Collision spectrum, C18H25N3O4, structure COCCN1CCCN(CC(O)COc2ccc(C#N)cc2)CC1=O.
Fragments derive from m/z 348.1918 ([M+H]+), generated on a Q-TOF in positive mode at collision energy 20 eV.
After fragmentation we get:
m/z (Th) | Abund | annotation
102.0919 | 262 | C5H12NO+
219.1134 | 999 | C12H15N2O2+
233.1291 | 168 | C13H17N2O2+
302.1870 | 58 | C17H24N3O2+
316.1664 | 94 | C17H22N3O3+
320.1973 | 261 | C17H26N3O3+
348.1922 | 299 | C18H26N3O4+
Collision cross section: 188.8
